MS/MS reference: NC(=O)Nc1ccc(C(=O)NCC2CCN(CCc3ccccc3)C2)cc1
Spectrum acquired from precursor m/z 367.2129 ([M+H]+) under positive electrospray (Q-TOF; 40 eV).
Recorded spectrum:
#mz|Intensity
92.050|63
105.070|187
120.045|800
121.029|43
146.024|356
163.051|1000
174.128|35
186.128|51
188.144|79
205.170|77
350.187|58
367.213|42
